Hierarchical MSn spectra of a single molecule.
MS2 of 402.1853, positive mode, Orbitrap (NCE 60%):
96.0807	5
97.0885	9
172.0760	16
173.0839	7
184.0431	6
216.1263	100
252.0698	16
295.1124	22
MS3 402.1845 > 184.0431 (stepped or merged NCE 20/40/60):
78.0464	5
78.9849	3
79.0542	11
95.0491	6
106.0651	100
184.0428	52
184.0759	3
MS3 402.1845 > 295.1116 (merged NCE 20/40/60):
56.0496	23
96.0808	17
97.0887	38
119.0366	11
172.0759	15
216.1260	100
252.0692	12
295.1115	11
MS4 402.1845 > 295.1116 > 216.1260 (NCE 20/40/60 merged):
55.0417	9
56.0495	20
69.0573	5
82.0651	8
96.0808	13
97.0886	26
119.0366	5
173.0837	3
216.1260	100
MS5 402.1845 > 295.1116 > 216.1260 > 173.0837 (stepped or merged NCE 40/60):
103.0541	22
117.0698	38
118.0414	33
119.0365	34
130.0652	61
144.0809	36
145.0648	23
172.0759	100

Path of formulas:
C21H28N3O3S+ -(C13H18N2O)-> C8H10NO2S+
C21H28N3O3S+ -(C7H9N)-> C14H19N2O3S+ -(CH3O2S)-> C13H16N2O+ -(C2H5N)-> C11H11NO+
Q: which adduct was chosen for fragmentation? [M+H]+
Elemental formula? C21H27N3O3S
Any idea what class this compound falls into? Organic oxygen compounds > Organooxygen compounds > Carbonyl compounds
Q: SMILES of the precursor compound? Cc1cccc(CCN2CCC(C(=O)c3ccc(NS(C)(=O)=O)cc3)CC2)n1
